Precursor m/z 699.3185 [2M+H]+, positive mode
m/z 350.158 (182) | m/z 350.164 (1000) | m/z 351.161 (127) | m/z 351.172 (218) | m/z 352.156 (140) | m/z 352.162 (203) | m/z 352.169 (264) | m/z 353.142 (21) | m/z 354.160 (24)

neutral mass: 349.1557
formula: C18H24ClN3O2
instrument: Bruker timsTOF Pro 2
collision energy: 20 eV
ccs: 249.7
